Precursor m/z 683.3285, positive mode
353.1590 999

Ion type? [2M+Na]+. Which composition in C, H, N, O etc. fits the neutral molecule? C17H22N4O3. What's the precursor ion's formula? C34H44N8NaO6+. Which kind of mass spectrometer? Bruker timsTOF Pro 2. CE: 20 eV. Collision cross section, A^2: 251.1.
